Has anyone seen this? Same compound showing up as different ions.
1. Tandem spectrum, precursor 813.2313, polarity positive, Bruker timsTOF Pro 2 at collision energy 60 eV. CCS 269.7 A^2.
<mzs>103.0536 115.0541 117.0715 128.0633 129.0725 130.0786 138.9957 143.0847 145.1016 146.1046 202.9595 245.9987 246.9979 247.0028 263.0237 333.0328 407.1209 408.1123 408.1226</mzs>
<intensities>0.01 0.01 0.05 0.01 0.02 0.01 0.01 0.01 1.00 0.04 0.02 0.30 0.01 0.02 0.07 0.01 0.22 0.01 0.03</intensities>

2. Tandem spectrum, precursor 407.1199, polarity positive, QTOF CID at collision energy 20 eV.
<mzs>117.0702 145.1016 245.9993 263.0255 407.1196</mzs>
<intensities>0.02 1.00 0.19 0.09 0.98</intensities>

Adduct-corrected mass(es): 406.1120 from 813.2313 as [2M+H]+; 406.1126 from 407.1199 as [M+H]+.
Q: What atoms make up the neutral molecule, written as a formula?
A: C20H23ClN2O3S
Q: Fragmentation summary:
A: from the [M+H]+ precursor, 245.9993 C9H9ClNO3S+, 145.1016 C11H13+
Q: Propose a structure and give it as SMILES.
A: CN(C)S(=O)(=O)c1ccc(Cl)c(C(=O)NCC2CCCc3ccccc32)c1
Q: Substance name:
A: 2-chloro-5-(dimethylsulfamoyl)-N-[(1,2,3,4-tetrahydronaphthalen-1-yl)methyl]benzamide
